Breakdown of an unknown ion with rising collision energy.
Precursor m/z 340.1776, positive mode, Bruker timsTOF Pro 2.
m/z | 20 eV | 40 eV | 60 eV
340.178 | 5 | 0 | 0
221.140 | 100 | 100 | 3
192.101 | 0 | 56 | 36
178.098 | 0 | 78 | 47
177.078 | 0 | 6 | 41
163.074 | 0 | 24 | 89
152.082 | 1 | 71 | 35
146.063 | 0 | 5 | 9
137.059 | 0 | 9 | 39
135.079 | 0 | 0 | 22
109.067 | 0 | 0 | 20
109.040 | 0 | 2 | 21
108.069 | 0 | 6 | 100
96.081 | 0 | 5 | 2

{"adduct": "[M+H]+", "fragments": "221.140 C11H17N4O+, 178.098 C9H12N3O+, 177.078 C8H9N4O+, 152.082 C7H10N3O+, 109.040 C5H5N2O+", "formula": "C18H21N5O2", "smiles": "COc1cncc(N2CCN(C(C)c3nc4ccccc4o3)CC2)n1"}
